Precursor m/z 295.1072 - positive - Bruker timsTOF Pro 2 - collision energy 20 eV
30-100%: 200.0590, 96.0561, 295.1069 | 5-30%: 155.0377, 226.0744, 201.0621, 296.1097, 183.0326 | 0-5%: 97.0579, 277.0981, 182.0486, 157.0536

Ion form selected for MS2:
[M+H]+
Formula:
C12H15ClN6O
Putative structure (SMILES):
CC(C)c1ncc(Cl)c(C(=O)NC(C)c2nc[nH]n2)n1
